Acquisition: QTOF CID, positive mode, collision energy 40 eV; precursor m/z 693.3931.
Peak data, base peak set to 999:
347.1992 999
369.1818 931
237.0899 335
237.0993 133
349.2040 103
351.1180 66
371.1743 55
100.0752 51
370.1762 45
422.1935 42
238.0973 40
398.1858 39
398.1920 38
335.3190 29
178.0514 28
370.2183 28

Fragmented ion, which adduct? [2M+H]+
Predicted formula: C16H30N2O4S
Report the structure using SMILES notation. C1CCC(C(C)N(C)C(=O)C2CC(OC)CN2S(C)(=O)=O)CC1
Which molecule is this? (2R,4S)-N-(1-cyclohexylethyl)-1-methanesulfonyl-4-methoxy-N-methylpyrrolidine-2-carboxamide
